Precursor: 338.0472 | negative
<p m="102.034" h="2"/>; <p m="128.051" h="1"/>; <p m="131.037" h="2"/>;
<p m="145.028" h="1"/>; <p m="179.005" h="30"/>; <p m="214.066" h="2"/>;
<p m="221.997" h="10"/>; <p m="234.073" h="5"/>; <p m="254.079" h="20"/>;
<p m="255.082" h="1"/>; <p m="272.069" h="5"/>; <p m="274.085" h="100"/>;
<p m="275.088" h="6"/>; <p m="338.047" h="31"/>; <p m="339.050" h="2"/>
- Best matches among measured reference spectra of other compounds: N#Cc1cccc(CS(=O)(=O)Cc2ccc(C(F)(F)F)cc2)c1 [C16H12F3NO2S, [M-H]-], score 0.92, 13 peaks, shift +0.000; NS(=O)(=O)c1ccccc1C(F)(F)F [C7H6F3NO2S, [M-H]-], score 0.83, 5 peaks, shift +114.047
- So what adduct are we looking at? [M-H]-
- Formula: C16H12F3NO2S
- Determine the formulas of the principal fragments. 221.997 C8H5F3O2S-; 179.005 C8H5NO2S-
- Connectivity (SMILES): N#Cc1cccc(CS(=O)(=O)Cc2cccc(C(F)(F)F)c2)c1
- Instrument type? Bruker timsTOF Pro 2
- Which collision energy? 20 eV
- CCS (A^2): 168.7
